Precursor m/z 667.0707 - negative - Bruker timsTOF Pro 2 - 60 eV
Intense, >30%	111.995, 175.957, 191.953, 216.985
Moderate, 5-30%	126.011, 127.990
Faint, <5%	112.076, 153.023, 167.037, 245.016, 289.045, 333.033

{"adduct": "[2M-H]-", "formula": "C12H15ClN2O5S", "precursor_ion": "C24H29Cl2N4O10S2-", "fragments": "175.957 C5H3ClNO2S-, 111.995 C5H3ClN-", "smiles": "CC1(C)CN(S(=O)(=O)c2cncc(Cl)c2)C(C(=O)O)CO1"}
